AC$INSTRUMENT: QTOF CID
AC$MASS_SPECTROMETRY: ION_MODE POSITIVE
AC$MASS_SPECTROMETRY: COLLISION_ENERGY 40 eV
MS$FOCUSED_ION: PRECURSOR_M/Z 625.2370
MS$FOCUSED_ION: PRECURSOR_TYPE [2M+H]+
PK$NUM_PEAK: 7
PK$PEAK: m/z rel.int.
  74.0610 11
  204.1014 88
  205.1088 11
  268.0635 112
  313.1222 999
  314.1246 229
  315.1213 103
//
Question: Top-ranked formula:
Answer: C14H20N2O4S
Question: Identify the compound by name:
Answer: 4-[1-(3-hydroxyazetidin-1-yl)-1-oxopropan-2-yl]-N,N-dimethylbenzene-1-sulfonamide
Question: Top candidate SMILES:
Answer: CC(C(=O)N1CC(O)C1)c1ccc(S(=O)(=O)N(C)C)cc1
